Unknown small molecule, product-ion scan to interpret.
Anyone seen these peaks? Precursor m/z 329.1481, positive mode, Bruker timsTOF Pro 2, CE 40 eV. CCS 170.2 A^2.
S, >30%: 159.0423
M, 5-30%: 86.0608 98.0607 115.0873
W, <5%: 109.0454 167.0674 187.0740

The [M+H]+ assignment implies a neutral mass of 329.1481 - 1.0073 = 328.1408 Da.
Mass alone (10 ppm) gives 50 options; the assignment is C16H19F3N2O2, error +2.9 ppm, RDBE 7.
What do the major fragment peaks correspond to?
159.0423 C8H6F3+, loss of C8H14N2O2
115.0873 C5H11N2O+, loss of C11H9F3O
98.0607 C5H8NO+, loss of C11H12F3NO
86.0608 C4H8NO+, loss of C12H12F3NO
Conclusion: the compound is C1CN(C(=O)C(C)Cc2ccc(C(F)(F)F)cc2)CC1C(N)=O, formula C16H19F3N2O2.
Chiral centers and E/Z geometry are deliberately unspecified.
